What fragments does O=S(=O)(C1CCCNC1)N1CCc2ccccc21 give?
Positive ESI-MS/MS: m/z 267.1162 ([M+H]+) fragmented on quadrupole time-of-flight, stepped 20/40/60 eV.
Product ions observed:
267.117	17
148.043	3
120.081	52
119.073	56
118.066	48
91.055	8
84.081	100
CCS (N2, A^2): 159.2
